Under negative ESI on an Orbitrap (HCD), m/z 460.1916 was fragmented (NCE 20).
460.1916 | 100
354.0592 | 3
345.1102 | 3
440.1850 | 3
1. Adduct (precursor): [M-H]-
2. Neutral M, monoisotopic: 461.2002
3. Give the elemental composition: C28H28FNO4
4. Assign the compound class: Phenylpropanoids and polyketides > Flavonoids > Hydroxyflavonoids
5. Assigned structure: c1(OCCN2CC(CF)C2)ccc(C2Oc3ccc(O)cc3C(C)=C2c2cccc(O)c2)cc1
